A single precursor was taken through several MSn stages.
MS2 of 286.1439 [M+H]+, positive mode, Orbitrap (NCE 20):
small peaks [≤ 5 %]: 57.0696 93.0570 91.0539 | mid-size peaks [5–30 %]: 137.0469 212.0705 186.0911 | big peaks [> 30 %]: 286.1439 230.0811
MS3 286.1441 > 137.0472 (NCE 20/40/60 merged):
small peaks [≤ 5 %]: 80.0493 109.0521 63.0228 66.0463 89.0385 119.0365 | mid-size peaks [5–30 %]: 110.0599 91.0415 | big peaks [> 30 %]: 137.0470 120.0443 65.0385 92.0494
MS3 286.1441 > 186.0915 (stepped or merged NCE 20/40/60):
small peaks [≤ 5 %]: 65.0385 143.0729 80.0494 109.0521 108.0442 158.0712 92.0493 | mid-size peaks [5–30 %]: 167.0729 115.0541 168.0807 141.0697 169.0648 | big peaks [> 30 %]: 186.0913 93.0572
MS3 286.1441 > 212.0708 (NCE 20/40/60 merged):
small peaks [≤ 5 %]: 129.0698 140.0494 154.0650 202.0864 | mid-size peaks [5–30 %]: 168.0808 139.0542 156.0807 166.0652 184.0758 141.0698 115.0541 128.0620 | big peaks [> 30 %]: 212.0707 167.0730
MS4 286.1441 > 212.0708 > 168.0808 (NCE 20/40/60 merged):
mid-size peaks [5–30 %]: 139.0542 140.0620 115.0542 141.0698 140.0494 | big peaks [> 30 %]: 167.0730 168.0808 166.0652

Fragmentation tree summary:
C17H20NO3+ -(C10H13O)-> C7H7NO2+
C17H20NO3+ -(C5H8O2)-> C12H12NO+
C17H20NO3+ -(C4H10O)-> C13H10NO2+ -(CO2)-> C12H10N+
1. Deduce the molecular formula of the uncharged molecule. C17H19NO3
2. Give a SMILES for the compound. CCCCNc1cc(C(=O)O)ccc1Oc1ccccc1
